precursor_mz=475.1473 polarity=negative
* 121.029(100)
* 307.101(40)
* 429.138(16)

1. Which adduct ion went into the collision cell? [M+HCOO]-
2. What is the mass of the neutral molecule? 430.1475
3. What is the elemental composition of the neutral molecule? C19H26O11
4. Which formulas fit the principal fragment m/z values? 429.138 C19H25O11-; 307.101 C12H19O9-; 121.029 C7H5O2-
5. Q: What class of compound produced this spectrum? Organic oxygen compounds > Organooxygen compounds > Carbohydrates and carbohydrate conjugates
6. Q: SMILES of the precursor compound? O=C(OCC1OC(OC2COC(CO)C(O)C2O)C(O)C(O)C1O)c1ccccc1
7. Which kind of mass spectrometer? Orbitrap ID-X
8. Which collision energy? NCE 15%
